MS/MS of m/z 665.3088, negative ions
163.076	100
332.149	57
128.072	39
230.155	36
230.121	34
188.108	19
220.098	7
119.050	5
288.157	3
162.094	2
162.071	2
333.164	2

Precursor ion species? [2M-H]-. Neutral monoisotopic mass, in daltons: 333.1576. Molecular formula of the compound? C18H23NO5. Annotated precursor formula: C36H45N2O10-. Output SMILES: C(Oc1cccc2c1OC(C)(C)C2)C(=O)N1CCCC(C(=O)O)C1. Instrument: Bruker timsTOF Pro 2. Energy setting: 60 eV. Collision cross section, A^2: 252.1.
